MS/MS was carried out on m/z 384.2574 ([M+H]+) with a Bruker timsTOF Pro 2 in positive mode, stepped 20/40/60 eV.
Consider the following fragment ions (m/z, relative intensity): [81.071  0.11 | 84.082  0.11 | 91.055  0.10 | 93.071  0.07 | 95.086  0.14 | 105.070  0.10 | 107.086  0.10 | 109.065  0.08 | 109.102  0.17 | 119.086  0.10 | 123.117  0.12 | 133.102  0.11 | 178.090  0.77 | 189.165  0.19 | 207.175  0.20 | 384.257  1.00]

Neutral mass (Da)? 383.2494
Precursor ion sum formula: C21H38NO3S+
Peak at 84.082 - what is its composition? C5H10N+
Seeing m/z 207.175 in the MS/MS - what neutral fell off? C7H15NO2S
Which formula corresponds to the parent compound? C21H37NO3S
Note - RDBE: 4
Moieties: amide; piperidine
Predicted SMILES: C1C(C(=O)N2CCC(S(=O)(=O)CC)CC2)C12CCC(C(C)(C)CC)CC2
